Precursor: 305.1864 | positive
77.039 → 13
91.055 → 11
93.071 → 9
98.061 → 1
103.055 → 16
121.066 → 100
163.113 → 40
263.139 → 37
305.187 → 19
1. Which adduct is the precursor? [M+H]+
2. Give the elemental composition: C17H24N2O3
3. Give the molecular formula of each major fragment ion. 263.139 C14H19N2O3+, 163.113 C11H15O+, 121.066 C8H9O+
4. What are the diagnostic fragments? 91.055 = benzyl/tropylium; 77.039 = phenyl
5. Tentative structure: CC(C)Oc1ccc(CCNC(=O)C2(C)CCNC2=O)cc1
6. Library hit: 3-methyl-2-oxo-N-{2-[4-(propan-2-yloxy)phenyl]ethyl}pyrrolidine-3-carboxamide
7. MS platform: Bruker timsTOF Pro 2
8. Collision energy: stepped 20/40/60 eV
9. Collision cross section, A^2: 175.8
